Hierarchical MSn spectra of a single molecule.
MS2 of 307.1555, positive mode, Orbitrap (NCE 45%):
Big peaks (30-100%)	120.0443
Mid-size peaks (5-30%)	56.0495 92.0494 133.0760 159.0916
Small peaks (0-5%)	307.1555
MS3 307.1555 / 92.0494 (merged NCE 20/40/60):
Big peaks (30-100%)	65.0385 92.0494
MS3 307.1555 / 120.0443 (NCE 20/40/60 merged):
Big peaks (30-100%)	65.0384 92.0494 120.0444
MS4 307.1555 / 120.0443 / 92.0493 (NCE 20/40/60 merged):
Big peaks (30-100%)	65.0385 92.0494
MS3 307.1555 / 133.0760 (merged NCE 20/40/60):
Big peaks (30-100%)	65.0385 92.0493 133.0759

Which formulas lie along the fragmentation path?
C18H19N4O+, minus C12H13N3O gives C6H6N+
C18H19N4O+, minus C11H13N3 gives C7H6NO+, minus CO gives C6H6N+
C18H19N4O+, minus C10H10N2O gives C8H9N2+
Adduct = [M+H]+
Formula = C18H18N4O
Smiles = Cc1nc2ccccc2n1C1CN(C(=O)Cc2cccnc2)C1
